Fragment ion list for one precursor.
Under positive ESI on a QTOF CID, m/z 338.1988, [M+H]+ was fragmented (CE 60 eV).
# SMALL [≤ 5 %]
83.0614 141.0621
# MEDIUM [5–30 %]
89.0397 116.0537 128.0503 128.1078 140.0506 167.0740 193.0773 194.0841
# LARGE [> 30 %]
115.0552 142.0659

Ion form [M+H]+; neutral M computed as 338.1988 - 1.0073 = 337.1915.
Accurate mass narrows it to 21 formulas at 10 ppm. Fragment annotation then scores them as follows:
C16H24FN5O2 +0.4 ppm, 86%
C17H28N3O2P -1.2 ppm, 86%
C19H23N5O +3.7 ppm, 92%
C19H31NS2 +5.1 ppm, 46%
C16H27N5OS -6.3 ppm, 83%
Fragment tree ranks C19H23N5O first (+3.7 ppm, RDBE 11).
Assigned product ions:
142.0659 C10H8N+, loss of C9H16N4O
140.0506 C10H6N+, loss of C9H18N4O
128.1078 C7H14NO+, loss of C12H10N4
128.0503 C9H6N+, loss of C10H18N4O
Formula C19H23N5O - structure CC1CN(Cc2cn(Cc3cnc4ccccc4c3)nn2)CC(C)O1.
Stereochemistry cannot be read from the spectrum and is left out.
